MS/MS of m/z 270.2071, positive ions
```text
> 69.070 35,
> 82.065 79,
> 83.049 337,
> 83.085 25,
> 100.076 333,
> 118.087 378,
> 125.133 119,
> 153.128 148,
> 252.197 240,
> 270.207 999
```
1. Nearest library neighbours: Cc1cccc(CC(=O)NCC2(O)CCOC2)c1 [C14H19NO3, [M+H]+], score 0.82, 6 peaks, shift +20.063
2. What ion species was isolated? [M+H]+
3. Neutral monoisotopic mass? 269.1991
4. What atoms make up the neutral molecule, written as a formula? C15H27NO3
5. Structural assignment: C1CC(O)(CNC(=O)CC2CCCC(C)(C)C2)CO1
6. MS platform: Bruker timsTOF Pro 2
7. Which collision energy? 20 eV
8. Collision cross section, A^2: 169.1
